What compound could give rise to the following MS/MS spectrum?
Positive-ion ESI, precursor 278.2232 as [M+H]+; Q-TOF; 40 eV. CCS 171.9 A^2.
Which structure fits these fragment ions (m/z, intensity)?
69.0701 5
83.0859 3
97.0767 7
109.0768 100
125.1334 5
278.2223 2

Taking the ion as [M+H]+, the neutral mass is 278.2232 - 1.0073 = 277.2159 Da.
Of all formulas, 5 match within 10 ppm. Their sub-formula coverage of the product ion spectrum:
C16H27N3O +1.8 ppm, 100%
C13H28FN3O2 -2.3 ppm, 12%
C14H32NO2P -4.1 ppm, 94%
C15H32ClNO -4.8 ppm, 0%
C9H24FN9 +7.4 ppm, 18%
No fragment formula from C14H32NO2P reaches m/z 97.0767, yet C16H27N3O explains it as C5H9N2+.
Chosen: C16H27N3O. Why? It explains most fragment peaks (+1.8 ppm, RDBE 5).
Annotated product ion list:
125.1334 C9H17+, loss of C7H11N3O
109.0768 C6H9N2+, loss of C10H19NO
97.0767 C5H9N2+, loss of C11H19NO
83.0859 C6H11+, loss of C10H17N3O
69.0701 C5H9+, loss of C11H19N3O
Substructures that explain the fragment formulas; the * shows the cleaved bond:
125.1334 *C1(C)CCC(C)C1(C)C
109.0768 *Cc1cc(C)nn1C
97.0767 *c1cc(C)nn1C
83.0859 *CC(C)C(*)(C)C
Matched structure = (1R,3S)-N-[(1,3-dimethyl-1H-pyrazol-5-yl)methyl]-1,2,2,3-tetramethylcyclopentane-1-carboxamide, C16H27N3O, Cc1cc(CNC(=O)C2(C)CCC(C)C2(C)C)n(C)n1
